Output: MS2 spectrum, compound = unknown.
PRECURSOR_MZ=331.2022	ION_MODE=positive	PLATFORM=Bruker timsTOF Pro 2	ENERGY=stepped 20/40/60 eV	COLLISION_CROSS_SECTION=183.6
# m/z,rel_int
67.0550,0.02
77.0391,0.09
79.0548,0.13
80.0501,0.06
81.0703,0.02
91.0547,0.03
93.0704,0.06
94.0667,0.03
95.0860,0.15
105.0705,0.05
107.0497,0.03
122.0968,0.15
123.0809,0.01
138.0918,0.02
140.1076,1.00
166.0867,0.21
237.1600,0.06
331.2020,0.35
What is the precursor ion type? [M+H]+. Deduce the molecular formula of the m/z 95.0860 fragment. C7H11+. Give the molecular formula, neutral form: C19H26N2O3. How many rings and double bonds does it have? 8. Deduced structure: CCC(COc1ccccc1)NC(=O)N1CC2C3CCC(O3)C2C1.
